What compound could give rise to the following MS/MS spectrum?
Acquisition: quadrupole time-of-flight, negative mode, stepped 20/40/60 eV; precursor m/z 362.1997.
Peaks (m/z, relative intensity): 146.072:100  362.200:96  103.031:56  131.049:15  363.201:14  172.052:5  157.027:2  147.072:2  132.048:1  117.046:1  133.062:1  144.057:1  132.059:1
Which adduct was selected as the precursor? [M-H]-
What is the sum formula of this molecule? C21H25N5O
What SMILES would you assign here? CN(CC(=O)NC1CCN(Cc2ccccc2)CC1)c1ccc(C#N)cn1
